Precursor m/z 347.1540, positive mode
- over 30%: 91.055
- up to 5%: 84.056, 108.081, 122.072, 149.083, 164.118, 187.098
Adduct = [M+H]+
Candidate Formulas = C17H22N4O2S (+1.1 ppm), C12H22F4N4OS (+4.8 ppm), C19H20F2N2O2 (-7.4 ppm), C13H23F4N2O2P (+9.8 ppm); 68 CHNOPSFCl formulas within 10 ppm
Formula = C17H22N4O2S
Fragments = 91.055 C7H7+
Groups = sulfonamide; benzene ring; pyrrolidine
Smiles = Cc1n[nH]c(C2CN(S(=O)(=O)Cc3ccccc3)CC2C2CC2)n1
Name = 5-[(3S,4S)-4-cyclopropyl-1-phenylmethanesulfonylpyrrolidin-3-yl]-3-methyl-1H-1,2,4-triazole
Instrument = Bruker timsTOF Pro 2
Collision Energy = 60 eV
Ccs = 180.8
